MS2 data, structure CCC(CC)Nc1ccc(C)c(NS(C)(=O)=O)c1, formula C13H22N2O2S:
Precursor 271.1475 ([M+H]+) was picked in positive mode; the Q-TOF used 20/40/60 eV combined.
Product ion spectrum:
77.039 8 C6H5+
78.046 4
94.065 15
104.050 20 C7H6N+
105.057 34 C7H7N+
121.077 59 C7H9N2+
201.070 100 C8H13N2O2S+
203.067 7
